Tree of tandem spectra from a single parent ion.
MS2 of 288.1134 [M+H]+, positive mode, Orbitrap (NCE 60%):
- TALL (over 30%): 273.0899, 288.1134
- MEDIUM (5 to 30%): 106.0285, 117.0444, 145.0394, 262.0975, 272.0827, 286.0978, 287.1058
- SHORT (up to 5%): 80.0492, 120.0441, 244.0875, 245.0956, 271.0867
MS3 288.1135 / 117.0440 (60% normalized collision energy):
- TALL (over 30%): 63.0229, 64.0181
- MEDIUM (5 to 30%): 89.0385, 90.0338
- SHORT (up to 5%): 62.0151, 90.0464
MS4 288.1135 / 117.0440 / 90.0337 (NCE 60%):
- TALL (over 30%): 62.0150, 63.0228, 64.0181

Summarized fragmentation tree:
C18H14N3O+, minus C11H9NO gives C7H5N2+, minus CHN gives C6H4N+
formula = C18H13N3O
class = Organoheterocyclic compounds > Indoles and derivatives
np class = Alkaloids > Tryptophan alkaloids
smiles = O=c1c2cnccc2cc2n1CCc1c-2[nH]c2ccccc12
name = Parvine
